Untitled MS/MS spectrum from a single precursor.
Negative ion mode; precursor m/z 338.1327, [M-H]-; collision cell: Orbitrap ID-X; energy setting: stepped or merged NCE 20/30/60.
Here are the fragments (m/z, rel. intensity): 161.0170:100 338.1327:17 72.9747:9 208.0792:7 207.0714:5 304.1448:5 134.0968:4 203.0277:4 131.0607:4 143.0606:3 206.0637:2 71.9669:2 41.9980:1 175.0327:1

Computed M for [M-H]-: 338.1327 + 1.0073 = 339.1400
The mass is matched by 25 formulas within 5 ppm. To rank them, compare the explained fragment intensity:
C19H21N3OS -1.6 ppm, 100%
C11H17N9O4 -1.1 ppm, 90%
C13H20F3N3O4 -1.8 ppm, 76%
No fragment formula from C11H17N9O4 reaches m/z 72.9747, yet C19H21N3OS explains it as C2HOS-.
best_formula=C19H21N3OS ppm_error=-1.6 rdbe=11
Peak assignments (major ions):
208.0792 C11H14NOS-, loss of C8H6N2
207.0714 C11H13NOS-, loss of C8H7N2
203.0277 C10H7N2OS-, loss of C9H13N
161.0170 C8H5N2S-, loss of C11H15NO
134.0968 C9H12N-, loss of C10H8N2OS
131.0607 C8H7N2-, loss of C11H13NOS
72.9747 C2HOS-, loss of C17H19N3
Interpreted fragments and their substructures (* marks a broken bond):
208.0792 *SCC(=O)Nc1c(C)cc(C)cc1C
207.0714 *SCC(=O)Nc1c(C)cc(C)cc1C
203.0277 *C(=O)CSCc1nc2ccccc2[nH]1
161.0170 *SCc1nc2ccccc2[nH]1
The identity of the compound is Cc1cc(C)c(NC(=O)CSCc2nc3ccccc3[nH]2)c(C)c1, formula C19H21N3OS.
